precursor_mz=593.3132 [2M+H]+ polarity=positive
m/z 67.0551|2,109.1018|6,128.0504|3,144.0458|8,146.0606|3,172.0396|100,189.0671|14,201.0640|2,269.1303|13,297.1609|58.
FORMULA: C18H20N2O2
SMILES: O=C(NCC1(C2CC2)CCC1)c1c[nH]c(=O)c2ccccc12
INSTRUMENT: Bruker timsTOF Pro 2
COLLISION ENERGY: 60 eV
CCS: 239.4
